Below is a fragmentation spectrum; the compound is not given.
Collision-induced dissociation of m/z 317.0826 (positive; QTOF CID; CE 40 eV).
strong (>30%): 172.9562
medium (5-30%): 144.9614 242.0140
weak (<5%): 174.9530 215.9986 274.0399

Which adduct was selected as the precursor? [M+H]+
Which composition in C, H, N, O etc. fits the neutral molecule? C14H18Cl2N2O2
Proposed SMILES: CC(O)CN1CCN(C(=O)c2ccc(Cl)cc2Cl)CC1
